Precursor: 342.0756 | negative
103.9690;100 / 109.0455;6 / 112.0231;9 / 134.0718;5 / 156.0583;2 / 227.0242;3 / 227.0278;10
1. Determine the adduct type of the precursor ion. [M-H]-
2. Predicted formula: C14H18FN3O2S2
3. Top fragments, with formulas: 112.0231 C5H6NS-, 109.0455 C7H6F-
4. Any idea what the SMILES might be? c1(C(C)(C)C)nnc(NS(=O)(=O)Cc2ccc(C)c(F)c2)s1
5. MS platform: Bruker timsTOF Pro 2
6. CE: 60 eV
7. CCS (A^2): 177.1
